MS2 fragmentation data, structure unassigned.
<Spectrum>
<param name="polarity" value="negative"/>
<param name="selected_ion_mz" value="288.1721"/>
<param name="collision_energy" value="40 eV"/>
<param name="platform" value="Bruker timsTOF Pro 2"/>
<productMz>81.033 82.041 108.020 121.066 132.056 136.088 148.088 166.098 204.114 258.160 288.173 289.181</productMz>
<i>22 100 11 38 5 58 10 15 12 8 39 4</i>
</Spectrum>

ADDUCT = [M-H]-
FORMULA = C16H23N3O2
GROUPS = amide; pyrazole
SMILES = O=C(CC1=CCCCC1)Nc1ccnn1CC1CCOC1
NAME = 2-(cyclohex-1-en-1-yl)-N-{1-[(oxolan-3-yl)methyl]-1H-pyrazol-5-yl}acetamide
